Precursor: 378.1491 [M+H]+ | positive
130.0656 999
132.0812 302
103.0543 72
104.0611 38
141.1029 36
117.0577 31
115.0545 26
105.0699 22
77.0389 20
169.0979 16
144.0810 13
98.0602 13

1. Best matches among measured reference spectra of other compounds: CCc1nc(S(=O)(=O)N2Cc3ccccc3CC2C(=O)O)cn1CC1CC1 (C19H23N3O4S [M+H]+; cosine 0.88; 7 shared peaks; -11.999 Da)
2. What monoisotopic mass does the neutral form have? 377.1409
3. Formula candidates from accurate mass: C18H23N3O4S (+2.4 ppm), C14H22F2N5O3P (-2.7 ppm), C21H17F2N5 (-9.0 ppm); 97 CHNOPSFCl formulas within 10 ppm
4. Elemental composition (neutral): C18H23N3O4S
5. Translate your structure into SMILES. CS(=O)(=O)N1Cc2ccccc2CC1C(=O)N1CCN2C(=O)CCC2C1
6. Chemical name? 2-(2-methanesulfonyl-1,2,3,4-tetrahydroisoquinoline-3-carbonyl)-octahydropyrrolo[1,2-a]pyrazin-6-one
7. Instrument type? Bruker timsTOF Pro 2
8. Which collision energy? 60 eV
9. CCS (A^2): 178.8
